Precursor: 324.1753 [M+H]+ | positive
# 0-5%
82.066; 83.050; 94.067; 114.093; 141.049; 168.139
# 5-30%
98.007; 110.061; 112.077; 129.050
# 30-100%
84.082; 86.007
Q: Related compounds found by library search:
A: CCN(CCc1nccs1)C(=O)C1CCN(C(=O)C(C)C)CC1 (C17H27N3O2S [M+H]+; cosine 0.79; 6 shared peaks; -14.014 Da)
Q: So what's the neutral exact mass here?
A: 323.1667
Q: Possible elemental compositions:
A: C9H25N9S2 (+1.8 ppm), C16H25N3O2S (+3.9 ppm), C15H24F3NO3 (-8.7 ppm); 27 CHNOPSFCl formulas within 10 ppm
Q: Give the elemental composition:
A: C16H25N3O2S
Q: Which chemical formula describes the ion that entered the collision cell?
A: C16H26N3O2S+
Q: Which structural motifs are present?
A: amide, piperidine, thiazole
Q: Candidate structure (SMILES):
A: CN(Cc1nccs1)C(=O)C1CCCN(C(=O)C(C)(C)C)C1
Q: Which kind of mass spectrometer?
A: Bruker timsTOF Pro 2
Q: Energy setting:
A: 60 eV
